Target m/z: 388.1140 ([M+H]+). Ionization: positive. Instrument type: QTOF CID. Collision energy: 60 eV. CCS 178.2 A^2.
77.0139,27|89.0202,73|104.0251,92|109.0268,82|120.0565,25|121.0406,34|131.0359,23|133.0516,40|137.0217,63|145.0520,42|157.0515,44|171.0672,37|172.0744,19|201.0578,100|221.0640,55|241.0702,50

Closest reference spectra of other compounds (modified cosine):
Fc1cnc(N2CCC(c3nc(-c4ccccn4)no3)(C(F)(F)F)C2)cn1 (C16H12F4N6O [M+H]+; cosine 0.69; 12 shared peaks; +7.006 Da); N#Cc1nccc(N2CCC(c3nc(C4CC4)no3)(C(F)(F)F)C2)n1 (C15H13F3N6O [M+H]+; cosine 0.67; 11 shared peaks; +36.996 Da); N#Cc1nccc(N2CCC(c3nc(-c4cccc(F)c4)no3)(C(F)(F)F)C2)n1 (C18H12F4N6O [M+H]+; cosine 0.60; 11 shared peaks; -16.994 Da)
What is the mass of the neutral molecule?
387.1055
Composition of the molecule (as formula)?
C17H12F3N7O
Exercise: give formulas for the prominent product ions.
241.0702 C10H8F3N4+, 109.0268 C4H4F3+, 89.0202 C4H3F2+, 77.0139 C4HN2+
Loss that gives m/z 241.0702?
C7H5N3O
What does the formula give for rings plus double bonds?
14
Write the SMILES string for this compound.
N#Cc1nccc(N2CCC(c3nc(-c4cccnc4)no3)(C(F)(F)F)C2)n1
Compound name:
4-{3-[3-(pyridin-3-yl)-1,2,4-oxadiazol-5-yl]-3-(trifluoromethyl)pyrrolidin-1-yl}pyrimidine-2-carbonitrile
